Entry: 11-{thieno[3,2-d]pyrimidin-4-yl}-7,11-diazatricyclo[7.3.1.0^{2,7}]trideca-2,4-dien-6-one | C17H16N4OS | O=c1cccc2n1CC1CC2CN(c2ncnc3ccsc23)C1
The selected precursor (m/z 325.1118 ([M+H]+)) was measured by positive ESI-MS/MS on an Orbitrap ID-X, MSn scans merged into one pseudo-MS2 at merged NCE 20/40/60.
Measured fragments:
abundant [30-100%] at m/z 135.0010 [C6H3N2S+], 160.0756 [C10H10NO+], 178.0433 [C8H8N3S+], 325.1116 [C17H17N4OS+].
less abundant [5-30%] at m/z 44.0495 [C2H6N+], 64.0181 [C4H2N+], 89.0384, 90.0463, 107.9901, 115.0541, 117.0572 [C8H7N+], 130.0650 [C9H8N+], 132.0806 [C9H10N+], 142.0650 [C10H8N+], 164.0276 [C7H6N3S+], 166.0433 [C7H8N3S+].
low abundance [0-5%] at m/z 65.0385 [C5H5+], 79.0541 [C6H7+], 105.0698, 131.0729 [C9H9N+].
